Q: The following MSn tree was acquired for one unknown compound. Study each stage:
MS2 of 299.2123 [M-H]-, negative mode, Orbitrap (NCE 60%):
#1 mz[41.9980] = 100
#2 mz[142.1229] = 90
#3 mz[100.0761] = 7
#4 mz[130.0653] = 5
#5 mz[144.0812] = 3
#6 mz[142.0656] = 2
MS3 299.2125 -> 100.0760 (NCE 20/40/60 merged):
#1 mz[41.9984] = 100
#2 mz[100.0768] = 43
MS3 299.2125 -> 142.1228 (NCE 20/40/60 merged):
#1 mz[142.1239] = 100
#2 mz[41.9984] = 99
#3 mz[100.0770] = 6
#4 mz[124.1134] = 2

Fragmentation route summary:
C19H27N2O- -(C14H17N)-> C5H10NO-
C19H27N2O- -(C11H11N)-> C8H16NO-
Formula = C19H28N2O
Smiles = CCCC(CCC)C(=O)NCCc1c[nH]c2ccc(C)cc12
